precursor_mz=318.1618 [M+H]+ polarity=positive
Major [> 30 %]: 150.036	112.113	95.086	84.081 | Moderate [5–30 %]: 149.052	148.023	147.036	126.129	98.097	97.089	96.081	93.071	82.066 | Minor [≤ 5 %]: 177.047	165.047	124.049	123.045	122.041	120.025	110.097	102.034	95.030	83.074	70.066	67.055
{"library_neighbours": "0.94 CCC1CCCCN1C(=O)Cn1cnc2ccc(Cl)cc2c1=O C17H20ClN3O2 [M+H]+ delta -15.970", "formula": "C17H20FN3O2", "precursor_ion": "C17H21FN3O2+", "fragments": "149.052 C8H6FN2+; 147.036 C8H4FN2+; 126.129 C8H16N+; 112.113 C7H14N+; 98.097 C6H12N+; 95.086 C7H11+; 84.081 C5H10N+; 82.066 C5H8N+", "groups": "amide, benzene ring, piperidine, pyrimidine, aryl fluoride", "smiles": "CCC1CCCCN1C(=O)Cn1cnc2c(F)cccc2c1=O", "instrument": "Bruker timsTOF Pro 2", "collision_energy": "60 eV", "ccs": "174.6"}
